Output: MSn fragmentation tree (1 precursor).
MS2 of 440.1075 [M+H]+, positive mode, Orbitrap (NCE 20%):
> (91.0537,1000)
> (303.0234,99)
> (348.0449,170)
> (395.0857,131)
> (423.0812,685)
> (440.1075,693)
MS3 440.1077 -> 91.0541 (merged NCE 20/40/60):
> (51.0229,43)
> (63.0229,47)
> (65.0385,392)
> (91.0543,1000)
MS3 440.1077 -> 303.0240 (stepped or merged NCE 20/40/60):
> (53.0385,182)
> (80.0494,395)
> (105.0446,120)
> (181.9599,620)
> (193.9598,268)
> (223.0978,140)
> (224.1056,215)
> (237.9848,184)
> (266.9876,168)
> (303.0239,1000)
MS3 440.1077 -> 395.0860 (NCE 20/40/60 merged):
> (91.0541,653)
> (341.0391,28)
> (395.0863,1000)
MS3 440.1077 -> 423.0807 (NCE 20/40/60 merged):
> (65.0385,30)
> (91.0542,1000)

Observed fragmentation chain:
C21H23BrN5O+ -(C14H16BrN5O)-> C7H7+
C21H23BrN5O+ -(C8H11NO)-> C13H12BrN4+
C21H23BrN5O+ -(CH3NO)-> C20H20BrN4+
C21H23BrN5O+ -(H3N)-> C21H20BrN4O+
Elemental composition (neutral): C21H22BrN5O. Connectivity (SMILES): NC(=O)C1CCN(c2nnc(-c3cccc(Br)c3)n2Cc2ccccc2)CC1.
